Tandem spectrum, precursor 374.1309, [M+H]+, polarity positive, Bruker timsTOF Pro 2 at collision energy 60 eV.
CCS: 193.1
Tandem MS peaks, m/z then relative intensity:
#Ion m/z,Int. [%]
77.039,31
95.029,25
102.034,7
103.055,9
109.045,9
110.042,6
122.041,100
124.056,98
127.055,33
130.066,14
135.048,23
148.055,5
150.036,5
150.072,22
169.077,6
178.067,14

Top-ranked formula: C22H16FN3O2
Suggested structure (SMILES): O=C1CC(c2nc(-c3ccc4ccccc4c3)no2)CN1c1ccccc1F
